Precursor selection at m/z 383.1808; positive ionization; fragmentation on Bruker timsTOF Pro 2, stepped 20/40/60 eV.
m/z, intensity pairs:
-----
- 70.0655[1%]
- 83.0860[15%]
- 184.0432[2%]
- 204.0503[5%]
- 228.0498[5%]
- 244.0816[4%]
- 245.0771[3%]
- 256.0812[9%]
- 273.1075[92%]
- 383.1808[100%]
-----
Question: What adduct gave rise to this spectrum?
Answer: [M+H]+
Question: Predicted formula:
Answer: C17H21F3N6O
Question: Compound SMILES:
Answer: O=C(C1CCCCC1)N1CCC(Nc2nc(C(F)(F)F)nc3[nH]cnc23)C1
